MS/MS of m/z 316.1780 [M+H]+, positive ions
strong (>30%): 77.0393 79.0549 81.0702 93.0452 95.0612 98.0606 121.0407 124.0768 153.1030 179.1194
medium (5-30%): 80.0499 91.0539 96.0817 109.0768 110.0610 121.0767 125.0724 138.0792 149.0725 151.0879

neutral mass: 315.1695
formula: C16H21N5O2
fragments: 153.1030 C8H13N2O+; 93.0452 C5H5N2+; 79.0549 C6H7+
smiles: CCc1nnc(C2CCCN(C(=O)c3ccc(C)nn3)C2C)o1
name: 3-[(2S,3S)-3-(5-ethyl-1,3,4-oxadiazol-2-yl)-2-methylpiperidine-1-carbonyl]-6-methylpyridazine
instrument: Bruker timsTOF Pro 2
collision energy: 60 eV
